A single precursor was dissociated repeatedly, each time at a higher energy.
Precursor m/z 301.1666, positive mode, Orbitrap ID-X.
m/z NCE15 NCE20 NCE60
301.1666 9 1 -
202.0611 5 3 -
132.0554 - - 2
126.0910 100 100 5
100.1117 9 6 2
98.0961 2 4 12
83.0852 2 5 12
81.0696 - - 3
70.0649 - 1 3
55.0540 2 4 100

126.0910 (C7H12NO+) is most intense at low collision energy but is overtaken by 55.0540 (C4H7+) at high collision energy.
Precursor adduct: [M+H]+
Annotate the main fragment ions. 126.0910 C7H12NO+; 98.0961 C6H12N+; 83.0852 C6H11+; 55.0540 C4H7+
Top-ranked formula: C16H20N4O2
Translate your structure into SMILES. Cc1nc(-c2ccccc2NC(=O)N2CCCCCC2)no1
